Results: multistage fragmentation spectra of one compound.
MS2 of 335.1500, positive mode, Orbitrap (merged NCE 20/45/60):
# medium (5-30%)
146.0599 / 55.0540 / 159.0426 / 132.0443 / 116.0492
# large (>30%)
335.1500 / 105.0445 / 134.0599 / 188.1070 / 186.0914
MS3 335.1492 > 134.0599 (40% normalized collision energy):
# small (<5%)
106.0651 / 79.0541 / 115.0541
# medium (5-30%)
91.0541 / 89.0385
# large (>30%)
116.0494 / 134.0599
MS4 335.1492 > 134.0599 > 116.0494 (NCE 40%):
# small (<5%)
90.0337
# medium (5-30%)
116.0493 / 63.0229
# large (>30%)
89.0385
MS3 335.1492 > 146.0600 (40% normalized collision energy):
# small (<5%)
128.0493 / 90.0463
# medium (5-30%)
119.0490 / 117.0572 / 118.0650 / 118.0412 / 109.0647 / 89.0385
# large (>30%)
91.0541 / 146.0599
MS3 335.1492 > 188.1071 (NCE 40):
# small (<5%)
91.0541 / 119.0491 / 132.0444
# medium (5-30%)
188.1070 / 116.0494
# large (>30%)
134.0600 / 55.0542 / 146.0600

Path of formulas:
C19H19N4O2+ -(C11H11N3O)-> C8H8NO+ -(H2O)-> C8H6N+
C19H19N4O2+ -(C10H11N3O)-> C9H8NO+
C19H19N4O2+ -(C7H5N3O)-> C12H14NO+
{"adduct": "[M+H]+", "formula": "C19H18N4O2", "smiles": "CC(C)C(c1nc(-c2cccnc2)no1)N1Cc2ccccc2C1=O"}
